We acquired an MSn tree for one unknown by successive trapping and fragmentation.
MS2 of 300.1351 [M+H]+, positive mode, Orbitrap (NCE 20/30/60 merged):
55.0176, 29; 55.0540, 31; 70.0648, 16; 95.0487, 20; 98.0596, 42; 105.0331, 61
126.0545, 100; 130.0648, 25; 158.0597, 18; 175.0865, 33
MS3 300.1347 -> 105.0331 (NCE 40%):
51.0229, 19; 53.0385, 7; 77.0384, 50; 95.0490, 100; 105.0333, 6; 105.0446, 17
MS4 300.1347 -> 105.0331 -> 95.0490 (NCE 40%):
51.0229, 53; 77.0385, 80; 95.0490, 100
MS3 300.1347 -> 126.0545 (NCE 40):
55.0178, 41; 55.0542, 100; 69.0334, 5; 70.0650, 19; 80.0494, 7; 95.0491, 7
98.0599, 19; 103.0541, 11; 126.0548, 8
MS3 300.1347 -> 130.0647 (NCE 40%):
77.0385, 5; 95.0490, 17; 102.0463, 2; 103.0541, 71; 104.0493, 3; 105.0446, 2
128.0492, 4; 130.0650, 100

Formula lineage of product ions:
C16H18N3O3+ -(C10H10N2O)-> C6H8NO2+
C16H18N3O3+ -(C7H10N2O3)-> C9H8N+
formula	C16H17N3O3
smiles	Cc1noc(-c2ccccc2)c1NC(=O)C1CCNC(=O)C1
